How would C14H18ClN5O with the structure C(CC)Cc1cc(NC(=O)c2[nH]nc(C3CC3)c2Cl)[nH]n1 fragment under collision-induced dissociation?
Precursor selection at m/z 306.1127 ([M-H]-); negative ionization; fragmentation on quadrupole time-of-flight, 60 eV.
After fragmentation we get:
# +++ over 30%
121.029 / 164.083 [C8H10N3O-]
# ++ 5 to 30%
73.981 / 134.036 [C6H4N3O-]
